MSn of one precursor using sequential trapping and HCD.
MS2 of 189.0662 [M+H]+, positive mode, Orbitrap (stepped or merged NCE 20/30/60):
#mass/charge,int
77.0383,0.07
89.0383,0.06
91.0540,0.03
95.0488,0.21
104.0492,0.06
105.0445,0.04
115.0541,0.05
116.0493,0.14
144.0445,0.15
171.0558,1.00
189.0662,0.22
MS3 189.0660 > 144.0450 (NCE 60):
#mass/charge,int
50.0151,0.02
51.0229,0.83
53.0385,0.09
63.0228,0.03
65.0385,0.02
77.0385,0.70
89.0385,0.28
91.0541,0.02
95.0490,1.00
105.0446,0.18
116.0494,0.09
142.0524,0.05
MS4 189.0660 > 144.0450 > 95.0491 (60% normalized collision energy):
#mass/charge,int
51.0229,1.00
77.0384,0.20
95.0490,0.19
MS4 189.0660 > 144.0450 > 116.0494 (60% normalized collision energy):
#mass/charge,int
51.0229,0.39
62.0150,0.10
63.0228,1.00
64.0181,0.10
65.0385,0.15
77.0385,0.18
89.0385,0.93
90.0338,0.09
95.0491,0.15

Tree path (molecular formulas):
C10H9N2O2+ -(CH3NO)-> C9H6NO+ -(CO)-> C8H6N+
Question: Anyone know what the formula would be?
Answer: C10H8N2O2
Question: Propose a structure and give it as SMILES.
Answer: O=C(O)c1cn[nH]c1-c1ccccc1
